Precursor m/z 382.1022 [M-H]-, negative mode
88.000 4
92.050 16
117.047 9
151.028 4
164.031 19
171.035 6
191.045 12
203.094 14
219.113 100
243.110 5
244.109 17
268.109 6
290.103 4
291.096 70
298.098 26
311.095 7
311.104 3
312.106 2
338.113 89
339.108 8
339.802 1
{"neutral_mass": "383.1093", "candidate_formulas": "C17H16F3N3O4 (+0.5 ppm), C10H16F3N9O2S (-1.3 ppm), C16H14FN9S (+4.7 ppm); 136 CHNOPSFCl formulas within 10 ppm", "formula": "C17H16F3N3O4", "fragments": "338.113 C16H15F3N3O2-; 298.098 C16H13FN3O2-; 244.109 C13H14N3O2-; 203.094 C12H13NO2-; 92.050 C6H6N-", "smiles": "O=C(NC1CCOCC1)c1ccc(-n2ncc(C(=O)O)c2C(F)(F)F)cc1", "instrument": "Bruker timsTOF Pro 2", "collision_energy": "40 eV", "ccs": "211.8"}
